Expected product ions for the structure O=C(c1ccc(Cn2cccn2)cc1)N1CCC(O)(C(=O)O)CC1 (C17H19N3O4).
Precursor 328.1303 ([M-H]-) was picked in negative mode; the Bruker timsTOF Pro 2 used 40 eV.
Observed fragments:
69.0349 (2, C4H5O-), 134.0610 (2, C8H8NO-), 157.0764 (12, C10H9N2-), 200.0832 (100, C11H10N3O-), 202.0875 (9, C12H12NO2-), 212.0826 (3, C12H10N3O-), 266.1297 (5, C16H16N3O-), 282.1254 (5, C16H16N3O2-), 328.1317 (12, C17H18N3O4-)
